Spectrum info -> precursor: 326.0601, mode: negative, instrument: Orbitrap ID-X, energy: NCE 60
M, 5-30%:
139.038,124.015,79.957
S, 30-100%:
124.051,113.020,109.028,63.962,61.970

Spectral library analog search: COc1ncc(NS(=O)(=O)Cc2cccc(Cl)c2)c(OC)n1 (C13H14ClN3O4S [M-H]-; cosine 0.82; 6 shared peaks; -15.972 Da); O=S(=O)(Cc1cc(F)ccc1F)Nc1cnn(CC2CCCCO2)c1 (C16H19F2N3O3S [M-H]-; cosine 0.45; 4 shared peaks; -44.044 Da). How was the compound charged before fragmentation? [M-H]-. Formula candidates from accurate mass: C9H7F6N7 (+2.0 ppm), C10H19Cl2N5OS (-4.2 ppm), C9H15F5NO4P (+4.6 ppm), C13H14FN3O4S (-4.7 ppm); 41 CHNOPSFCl formulas within 5 ppm. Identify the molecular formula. C13H14FN3O4S. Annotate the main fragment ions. 124.051 C5H6N3O-, 109.028 C4H3N3O-, 63.962 O2S-. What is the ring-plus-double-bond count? 8. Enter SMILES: COc1ncc(NS(=O)(=O)Cc2ccccc2F)c(OC)n1.
